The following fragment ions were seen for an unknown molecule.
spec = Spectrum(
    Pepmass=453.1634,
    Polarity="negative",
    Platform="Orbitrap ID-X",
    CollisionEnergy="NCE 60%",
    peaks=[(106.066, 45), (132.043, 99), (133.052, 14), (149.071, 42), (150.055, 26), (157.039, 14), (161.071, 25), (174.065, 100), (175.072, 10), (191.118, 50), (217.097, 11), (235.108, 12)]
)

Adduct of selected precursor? [M-H]-
Identify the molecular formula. C20H22N8O5
Q: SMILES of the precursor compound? CN(Cc1cnc2nc(N)nc(N)c2n1)c1ccc(C(=O)NC(CCC(=O)O)C(=O)O)cc1
What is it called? methotrexate
